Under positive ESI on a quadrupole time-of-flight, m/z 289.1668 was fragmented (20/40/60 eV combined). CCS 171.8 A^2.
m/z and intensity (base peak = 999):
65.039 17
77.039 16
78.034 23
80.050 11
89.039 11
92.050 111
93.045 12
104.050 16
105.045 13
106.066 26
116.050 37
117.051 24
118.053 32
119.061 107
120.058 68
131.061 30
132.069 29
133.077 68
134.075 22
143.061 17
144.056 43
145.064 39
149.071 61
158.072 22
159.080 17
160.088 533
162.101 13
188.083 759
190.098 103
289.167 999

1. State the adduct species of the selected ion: [M+H]+
2. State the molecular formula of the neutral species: C15H20N4O2
3. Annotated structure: Cc1nc2c(cc1C(=O)N1CCOC(C)C1)c(C)nn2C
